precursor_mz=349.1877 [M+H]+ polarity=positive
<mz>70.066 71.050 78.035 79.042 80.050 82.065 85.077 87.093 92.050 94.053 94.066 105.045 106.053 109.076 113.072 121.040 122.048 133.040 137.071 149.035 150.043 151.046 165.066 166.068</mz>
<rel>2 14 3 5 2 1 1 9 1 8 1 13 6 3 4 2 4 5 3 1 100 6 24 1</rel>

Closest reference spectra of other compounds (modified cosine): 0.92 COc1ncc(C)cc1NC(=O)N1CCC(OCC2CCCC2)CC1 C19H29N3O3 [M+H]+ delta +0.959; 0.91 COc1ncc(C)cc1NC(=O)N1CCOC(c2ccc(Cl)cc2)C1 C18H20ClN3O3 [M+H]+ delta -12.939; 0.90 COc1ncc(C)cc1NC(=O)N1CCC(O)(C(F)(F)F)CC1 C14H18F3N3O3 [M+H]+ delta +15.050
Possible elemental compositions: C17H24N4O4 (+1.9 ppm), C10H21FN10O3 (+6.3 ppm), C16H27F2N2O2P (+7.5 ppm); 39 CHNOPSFCl formulas within 10 ppm
Top-ranked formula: C17H24N4O4
Major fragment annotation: 165.066 C8H9N2O2+; 150.043 C7H6N2O2+; 71.050 C4H7O+
Resolved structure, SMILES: COc1ncc(C)cc1NC(=O)N1CCN(C(=O)C2CCCO2)CC1
MS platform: Bruker timsTOF Pro 2
Which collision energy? 60 eV
CCS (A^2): 180.2
